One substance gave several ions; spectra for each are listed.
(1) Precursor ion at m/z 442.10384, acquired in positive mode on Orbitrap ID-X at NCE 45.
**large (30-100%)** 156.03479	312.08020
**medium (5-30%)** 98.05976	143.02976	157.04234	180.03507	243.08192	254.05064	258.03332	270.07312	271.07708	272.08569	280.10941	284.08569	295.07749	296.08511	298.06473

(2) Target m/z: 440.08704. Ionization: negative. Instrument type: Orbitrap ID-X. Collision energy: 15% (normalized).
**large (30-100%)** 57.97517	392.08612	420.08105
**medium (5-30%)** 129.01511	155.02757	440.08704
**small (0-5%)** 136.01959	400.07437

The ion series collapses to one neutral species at 441.0966 from 442.10384 as [M+H]+, 441.0943 from 440.08704 as [M-H]-.
Write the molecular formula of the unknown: C22H17F2N3O3S. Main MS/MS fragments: from the [M+H]+ precursor, 312.08020 C16H14N3O2S+; 296.08511 C16H14N3OS+; 284.08569 C15H14N3OS+; 254.05064 C14H10N2OS+; 143.02976 C7H5F2O+. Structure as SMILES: Cc1nc2scc(-c3cccc(NC(=O)COc4ccc(F)cc4F)c3)n2c(=O)c1C.
